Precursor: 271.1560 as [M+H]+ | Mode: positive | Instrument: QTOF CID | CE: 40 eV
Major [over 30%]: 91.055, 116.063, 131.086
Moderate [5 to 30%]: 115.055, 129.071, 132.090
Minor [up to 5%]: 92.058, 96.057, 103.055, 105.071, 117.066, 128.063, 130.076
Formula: C15H18N4O
Groups: amide, benzene ring
Name: 1-(3-methylphenyl)-N-[1-(1H-1,2,4-triazol-3-yl)ethyl]cyclopropane-1-carboxamide
Smiles: Cc1cccc(C2(C(=O)NC(C)c3nc[nH]n3)CC2)c1
